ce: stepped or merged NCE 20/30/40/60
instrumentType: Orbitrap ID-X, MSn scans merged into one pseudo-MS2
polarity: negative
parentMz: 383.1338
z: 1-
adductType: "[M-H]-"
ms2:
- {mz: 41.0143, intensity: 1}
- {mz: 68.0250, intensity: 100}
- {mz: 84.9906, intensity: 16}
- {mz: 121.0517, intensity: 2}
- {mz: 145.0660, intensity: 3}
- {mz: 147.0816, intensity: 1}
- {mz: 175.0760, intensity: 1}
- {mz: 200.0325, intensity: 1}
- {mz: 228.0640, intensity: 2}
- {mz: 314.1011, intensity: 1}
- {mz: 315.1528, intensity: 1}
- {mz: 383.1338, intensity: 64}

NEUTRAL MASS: 384.1409
CANDIDATE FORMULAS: C17H19F3N4O3 (+0.4 ppm), C19H25FO5S (+1.0 ppm), C15H30ClN2O3PS (+1.9 ppm), C13H23F6N2O2P (+2.5 ppm), C14H26ClF5N2S (-3.8 ppm); 62 CHNOPSFCl formulas within 5 ppm
FORMULA: C17H19F3N4O3
FRAGMENTS: 84.9906 CF3O-; 68.0250 C2H2N3-
GROUPS: amide, benzene ring, trifluoromethyl
SMILES: O=C(CCn1ccnn1)NC1(c2cccc(OC(F)(F)F)c2)CCOCC1
